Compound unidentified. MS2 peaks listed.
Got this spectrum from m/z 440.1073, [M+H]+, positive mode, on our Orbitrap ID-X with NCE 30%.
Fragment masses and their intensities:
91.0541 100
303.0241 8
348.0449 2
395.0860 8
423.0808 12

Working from [M+H]+: M = 440.1073 - 1.0073 = 439.1000 Da.
Elemental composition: C21H22BrN5O, -1.7 ppm, RDBE 13.
Annotated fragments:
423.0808 C21H20BrN4O+, loss of ammonia (H3N)
395.0860 C20H20BrN4+, loss of formamide (or NH3 + CO) (CH3NO)
303.0241 C13H12BrN4+, loss of C8H11NO
91.0541 C7H7+, loss of C14H16BrN5O; benzyl/tropylium
Q: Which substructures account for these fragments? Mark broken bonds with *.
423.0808 *C(=O)C1CCN(c2nnc(-c3cccc(Br)c3)n2Cc2ccccc2)CC1
395.0860 *C1CCN(c2nnc(-c3cccc(Br)c3)n2Cc2ccccc2)CC1
303.0241 *C1CCN(c2nnc(-c3cccc(Br)c3)n2*)CC1
91.0541 *Cc1ccccc1
These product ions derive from NC(=O)C1CCN(c2nnc(-c3cccc(Br)c3)n2Cc2ccccc2)CC1, molecular formula C21H22BrN5O.
